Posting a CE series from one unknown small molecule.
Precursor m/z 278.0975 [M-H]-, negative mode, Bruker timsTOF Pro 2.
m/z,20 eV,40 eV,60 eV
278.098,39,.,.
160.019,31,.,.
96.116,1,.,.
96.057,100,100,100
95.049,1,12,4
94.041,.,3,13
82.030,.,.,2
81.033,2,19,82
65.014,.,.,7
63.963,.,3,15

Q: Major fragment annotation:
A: 160.019 C4H6N3O2S-; 96.057 C4H6N3-; 94.041 C4H4N3-; 63.963 O2S-
Q: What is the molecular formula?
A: C13H17N3O2S
Q: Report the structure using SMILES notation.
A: CC(CS(=O)(=O)Nc1ccnn1C)c1ccccc1
